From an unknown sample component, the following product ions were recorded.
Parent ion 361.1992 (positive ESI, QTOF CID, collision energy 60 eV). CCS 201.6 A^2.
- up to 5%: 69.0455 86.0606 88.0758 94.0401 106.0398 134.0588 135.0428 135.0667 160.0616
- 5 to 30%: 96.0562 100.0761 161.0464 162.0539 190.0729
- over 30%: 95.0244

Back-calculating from [M+H]+, 361.1992 - 1.0073 yields a neutral mass of 360.1919 Da.
Taking C17H24N6O3 from the 53 candidates at 10 ppm (+2.6 ppm error, RDBE 9).
My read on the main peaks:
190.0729 C8H8N5O+, loss of C9H17NO2
161.0464 C7H5N4O+, loss of C10H20N2O2
100.0761 C5H10NO+, loss of C12H15N5O2; methylene-morpholinium
96.0562 C4H6N3+, loss of C13H19N3O3
95.0244 C4H3N2O+, loss of C13H22N4O2
Fragment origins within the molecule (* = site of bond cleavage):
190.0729 *Cn1cc(NC(=O)c2cnn(*)c2)cn1
96.0562 *Cn1cc(N*)cn1
95.0244 *C(=O)c1cnn(*)c1
Solution: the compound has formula C17H24N6O3 and SMILES CC(C)(C)n1cc(C(=O)Nc2cnn(CC(=O)N3CCOCC3)c2)cn1.
Isomers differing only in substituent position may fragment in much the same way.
